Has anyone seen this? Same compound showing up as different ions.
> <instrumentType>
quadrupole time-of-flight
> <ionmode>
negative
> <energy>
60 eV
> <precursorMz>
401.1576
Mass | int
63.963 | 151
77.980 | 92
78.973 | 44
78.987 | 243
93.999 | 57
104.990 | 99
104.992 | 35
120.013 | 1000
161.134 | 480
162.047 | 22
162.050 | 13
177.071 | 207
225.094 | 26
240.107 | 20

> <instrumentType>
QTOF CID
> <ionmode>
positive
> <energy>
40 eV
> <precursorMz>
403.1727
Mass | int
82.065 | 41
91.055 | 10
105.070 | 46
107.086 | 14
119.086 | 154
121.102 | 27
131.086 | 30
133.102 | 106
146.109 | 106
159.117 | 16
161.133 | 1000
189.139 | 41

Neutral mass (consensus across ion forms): 402.1649 from 401.1576 as [M-H]-; 402.1654 from 403.1727 as [M+H]+
Formula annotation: C18H30N2O4S2
What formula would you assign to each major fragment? from the [M-H]- precursor, 177.071 C6H13N2O2S-; 161.134 C12H17-; 120.013 C3H6NO2S-; 78.987 CH3O2S-; 63.963 O2S-
Putative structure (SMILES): Cc1cc(C(C)(C)C)cc(C)c1S(=O)(=O)N1CCC(NS(C)(=O)=O)CC1
